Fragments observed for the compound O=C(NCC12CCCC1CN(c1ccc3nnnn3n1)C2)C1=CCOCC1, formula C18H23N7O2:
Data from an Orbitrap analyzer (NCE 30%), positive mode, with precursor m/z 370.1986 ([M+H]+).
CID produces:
ions = [(55.0542, 14, "C4H7+"), (83.0490, 24, "C5H7O+"), (110.0963, 14, "C7H12N+"), (111.0439, 60, "C6H7O2+"), (160.1120, 14, "C11H14N+"), (187.1229, 21, "C12H15N2+"), (249.1596, 100, "C14H21N2O2+"), (284.1757, 22)]
